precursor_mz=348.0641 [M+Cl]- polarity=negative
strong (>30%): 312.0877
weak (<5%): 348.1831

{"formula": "C17H15NO5", "precursor_ion": "C17H15ClNO5-", "class": "Isocoumarans", "smiles": "COc1cc(OC)cc(C(=O)Nc2ccc3c(c2)COC3=O)c1", "instrument": "Orbitrap ID-X", "collision_energy": "NCE 15%"}
